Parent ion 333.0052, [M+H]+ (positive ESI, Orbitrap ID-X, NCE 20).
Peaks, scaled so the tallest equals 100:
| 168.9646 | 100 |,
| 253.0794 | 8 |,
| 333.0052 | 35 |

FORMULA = C15H13BrN2S
SMILES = Cc1ccc2nc(SCc3ccc(Br)cc3)[nH]c2c1
NAME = 2-[(4-bromobenzyl)sulfanyl]-5-methyl-1H-benzimidazole
